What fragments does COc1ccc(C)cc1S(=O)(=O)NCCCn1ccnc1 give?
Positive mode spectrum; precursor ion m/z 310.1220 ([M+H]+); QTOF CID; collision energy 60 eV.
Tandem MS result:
mass/charge | relative abundance | ion
:-: | :-: | :-:
109.0659 | 0.04 | C7H9O+
106.0418 | 0.04 | 
105.0345 | 0.03 | C7H5O+
94.0421 | 0.03 | 
93.0712 | 0.06 | C7H9+
91.0553 | 1.00 | C7H7+
77.0399 | 0.22 | C6H5+
Collision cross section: 170.9
